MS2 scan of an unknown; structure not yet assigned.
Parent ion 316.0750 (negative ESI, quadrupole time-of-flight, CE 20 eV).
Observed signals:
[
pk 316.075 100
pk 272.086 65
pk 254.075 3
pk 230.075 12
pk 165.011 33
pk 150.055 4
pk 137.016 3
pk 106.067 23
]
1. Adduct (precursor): [M-H]-
2. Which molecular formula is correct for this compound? C17H16ClNO3
3. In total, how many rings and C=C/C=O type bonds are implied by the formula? 10
4. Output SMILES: Cc1ccc(C(=O)O)cc1NC(=O)CCc1cccc(Cl)c1
